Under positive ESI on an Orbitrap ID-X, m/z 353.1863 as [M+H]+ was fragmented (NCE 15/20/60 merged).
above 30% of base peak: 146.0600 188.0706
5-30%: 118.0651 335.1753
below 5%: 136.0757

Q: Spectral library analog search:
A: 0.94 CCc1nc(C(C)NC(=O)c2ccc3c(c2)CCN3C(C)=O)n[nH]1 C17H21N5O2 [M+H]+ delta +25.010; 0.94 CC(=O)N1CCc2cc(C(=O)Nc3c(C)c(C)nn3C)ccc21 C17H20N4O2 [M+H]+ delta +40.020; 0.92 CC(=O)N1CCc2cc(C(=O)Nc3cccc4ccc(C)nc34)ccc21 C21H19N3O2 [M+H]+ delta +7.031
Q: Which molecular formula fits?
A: C21H24N2O3
Q: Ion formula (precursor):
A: C21H25N2O3+
Q: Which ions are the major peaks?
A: 335.1753 C21H23N2O2+, 188.0706 C11H10NO2+, 146.0600 C9H8NO+, 118.0651 C8H8N+
Q: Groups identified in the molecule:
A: amide, alcohol, benzene ring
Q: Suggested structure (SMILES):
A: O=C(NCC(O)c1cc(C)cc(C)c1)c1ccc2c(c1)CCN2C(C)=O
